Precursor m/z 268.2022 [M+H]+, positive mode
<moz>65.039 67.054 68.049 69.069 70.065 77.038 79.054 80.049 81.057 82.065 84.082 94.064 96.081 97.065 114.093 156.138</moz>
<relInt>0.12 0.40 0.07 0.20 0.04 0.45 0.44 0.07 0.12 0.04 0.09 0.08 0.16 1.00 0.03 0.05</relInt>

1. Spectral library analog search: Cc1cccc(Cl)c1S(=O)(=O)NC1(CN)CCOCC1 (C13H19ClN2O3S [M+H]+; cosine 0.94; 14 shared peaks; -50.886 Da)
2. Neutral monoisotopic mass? 267.1947
3. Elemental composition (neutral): C14H25N3O2
4. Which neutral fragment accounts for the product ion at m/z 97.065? C8H17N3O
5. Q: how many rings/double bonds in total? 4
6. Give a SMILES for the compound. CC(C)NC(c1nc(C(C)C)no1)C1CCOCC1
7. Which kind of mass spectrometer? Bruker timsTOF Pro 2
8. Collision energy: 60 eV
9. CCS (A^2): 162.6
